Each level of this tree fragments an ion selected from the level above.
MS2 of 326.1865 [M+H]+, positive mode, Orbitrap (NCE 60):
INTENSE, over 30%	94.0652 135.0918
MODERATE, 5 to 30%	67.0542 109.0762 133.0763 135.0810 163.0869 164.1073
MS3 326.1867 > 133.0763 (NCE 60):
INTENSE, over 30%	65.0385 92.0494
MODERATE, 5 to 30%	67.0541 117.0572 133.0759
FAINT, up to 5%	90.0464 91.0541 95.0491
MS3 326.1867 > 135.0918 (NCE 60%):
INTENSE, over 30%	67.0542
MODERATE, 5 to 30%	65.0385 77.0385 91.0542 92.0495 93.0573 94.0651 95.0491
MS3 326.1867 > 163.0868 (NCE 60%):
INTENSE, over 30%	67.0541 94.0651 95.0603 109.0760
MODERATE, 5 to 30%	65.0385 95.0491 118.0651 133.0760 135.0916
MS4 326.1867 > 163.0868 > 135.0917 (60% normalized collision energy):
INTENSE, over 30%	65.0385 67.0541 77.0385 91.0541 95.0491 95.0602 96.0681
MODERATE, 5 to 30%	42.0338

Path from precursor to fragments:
C19H24N3O2+ -(C11H15NO2)-> C8H9N2+
C19H24N3O2+ -(C11H13NO2)-> C8H11N2+
C19H24N3O2+ -(C10H13NO)-> C9H11N2O+ -(CO)-> C8H11N2+
Q: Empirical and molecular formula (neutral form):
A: C19H23N3O2
Q: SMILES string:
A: C1CC(C(=O)N2CCc3cc(OC)ccc3C2)Cc2[nH]c(C)nc21
Q: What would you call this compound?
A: (6-methoxy-3,4-dihydroisoquinolin-2(1H)-yl)(2-methyl-4,5,6,7-tetrahydro-1H-benzo[d]imidazol-5-yl)methanone
